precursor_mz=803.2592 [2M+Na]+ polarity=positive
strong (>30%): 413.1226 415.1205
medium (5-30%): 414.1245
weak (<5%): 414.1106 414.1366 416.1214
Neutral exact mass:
390.1346
Proposed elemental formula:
C20H23ClN2O4
Instrument:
Bruker timsTOF Pro 2
Energy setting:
20 eV
Collision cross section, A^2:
286.2
